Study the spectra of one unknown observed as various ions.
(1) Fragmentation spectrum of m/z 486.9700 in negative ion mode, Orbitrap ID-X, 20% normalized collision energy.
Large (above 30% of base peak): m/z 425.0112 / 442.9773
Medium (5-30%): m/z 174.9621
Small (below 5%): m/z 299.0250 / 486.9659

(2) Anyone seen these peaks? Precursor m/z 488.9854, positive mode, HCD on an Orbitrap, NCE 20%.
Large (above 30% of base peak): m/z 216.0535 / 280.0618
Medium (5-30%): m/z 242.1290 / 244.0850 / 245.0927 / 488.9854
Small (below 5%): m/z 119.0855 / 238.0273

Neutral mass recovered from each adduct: 487.9773 from 486.9700 as [M-H]-, 487.9781 from 488.9854 as [M+H]+.
FORMULA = C19H15Cl3N2O5S
FRAGMENTS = from the [M+H]+ precursor, 245.0927 C13H13N2O3+, 244.0850 C13H12N2O3+, 238.0273 C11H9ClNO3+
SMILES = O=C(O)c1cc2c(Cl)c(N3CCN(S(=O)(=O)c4c(Cl)cccc4Cl)CC3)ccc2o1
NAME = Vonafexor
